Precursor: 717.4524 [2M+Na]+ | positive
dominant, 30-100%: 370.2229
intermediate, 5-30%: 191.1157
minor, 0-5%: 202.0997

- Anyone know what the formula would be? C18H29N5O2
- Substructure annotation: amide, urea, pyrazole
- Report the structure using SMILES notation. CC(C)CCn1ccc(NC(=O)N2CCCN(C(=O)C3CC3)CC2)n1
- Record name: 4-cyclopropanecarbonyl-N-[1-(3-methylbutyl)-1H-pyrazol-3-yl]-1,4-diazepane-1-carboxamide
- MS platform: Bruker timsTOF Pro 2
- Collision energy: 60 eV
- CCS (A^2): 256.3
